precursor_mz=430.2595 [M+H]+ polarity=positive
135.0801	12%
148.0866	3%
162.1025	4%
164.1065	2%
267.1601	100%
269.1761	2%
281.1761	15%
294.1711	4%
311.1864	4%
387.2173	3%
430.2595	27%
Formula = C26H31N5O
Rdbe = 14
Smiles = CCOc1cccc(CN2CCc3nc(N4CCN(c5ccccc5)CC4)ncc3C2)c1
Name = 1-{6-[(3-ETHOXYPHENYL)METHYL]-5H,6H,7H,8H-PYRIDO[4,3-D]PYRIMIDIN-2-YL}-4-PHENYLPIPERAZINE
Instrument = Orbitrap ID-X
Collision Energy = NCE 30
